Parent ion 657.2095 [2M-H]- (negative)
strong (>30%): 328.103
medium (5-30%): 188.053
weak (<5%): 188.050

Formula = C18H19NO3S
Precursor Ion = C36H37N2O6S2-
Smiles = O=C(O)C1CCC(C(=O)N(Cc2ccsc2)c2ccccc2)C1
Instrument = Bruker timsTOF Pro 2
Collision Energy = 20 eV
Ccs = 247.9
